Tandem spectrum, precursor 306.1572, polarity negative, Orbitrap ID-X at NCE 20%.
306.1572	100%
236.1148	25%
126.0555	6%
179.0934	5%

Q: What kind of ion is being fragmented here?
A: [M-H]-
Q: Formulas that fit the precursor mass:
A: C14H21N5O3 (+0.1 ppm), C9H22ClN9O (+2.9 ppm), C11H22FN5O4 (-3.6 ppm), C9H21F4N5O2 (+4.4 ppm); 7 CHNOPSFCl formulas within 5 ppm
Q: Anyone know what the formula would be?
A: C14H21N5O3
Q: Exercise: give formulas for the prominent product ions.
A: 236.1148 C10H14N5O2-; 179.0934 C8H11N4O-; 126.0555 C6H8NO2-
Q: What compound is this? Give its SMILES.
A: CCCC(=O)NCC(=O)Nc1cnc(N2CCOCC2)nc1
